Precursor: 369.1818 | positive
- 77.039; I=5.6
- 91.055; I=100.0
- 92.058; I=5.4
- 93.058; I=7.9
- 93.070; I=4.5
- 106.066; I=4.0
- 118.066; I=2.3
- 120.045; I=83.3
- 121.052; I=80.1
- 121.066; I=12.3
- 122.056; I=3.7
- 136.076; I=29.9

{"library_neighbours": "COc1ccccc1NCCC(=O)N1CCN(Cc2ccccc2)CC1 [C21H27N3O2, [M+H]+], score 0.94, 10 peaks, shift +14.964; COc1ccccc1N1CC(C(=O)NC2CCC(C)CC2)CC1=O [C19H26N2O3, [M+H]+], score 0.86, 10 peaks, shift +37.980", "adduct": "[M+H]+", "formula": "C21H24N2O4", "fragments": "121.052 C7H7NO+; 120.045 C7H6NO+; 91.055 C7H7+", "diagnostic_ions": "91.055 = benzyl/tropylium, 77.039 = phenyl", "name": "1-(2-methoxyphenyl)-N-[(2-methoxyphenyl)methyl]-N-methyl-5-oxopyrrolidine-3-carboxamide", "smiles": "COc1ccccc1CN(C)C(=O)C1CC(=O)N(c2ccccc2OC)C1", "instrument": "Bruker timsTOF Pro 2", "collision_energy": "60 eV", "ccs": "186.2"}
